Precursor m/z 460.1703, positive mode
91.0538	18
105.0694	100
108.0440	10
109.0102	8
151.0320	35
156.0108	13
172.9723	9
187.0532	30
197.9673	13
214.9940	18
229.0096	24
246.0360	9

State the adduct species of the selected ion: [M+H]+
Neutral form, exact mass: 459.1650
Elemental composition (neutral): C23H29N3O3S2
Formula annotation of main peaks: 187.0532 C7H11N2O2S+; 151.0320 C7H7N2S+; 105.0694 C8H9+
List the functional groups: amide, aniline nitrogen, sulfonamide, benzene ring
Structural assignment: c1ccccc1CCC(=O)NC(=S)Nc1ccc(S(=O)(=O)N(C)C2CCCCC2)cc1
Which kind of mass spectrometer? Orbitrap ID-X
Energy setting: 60% (normalized)
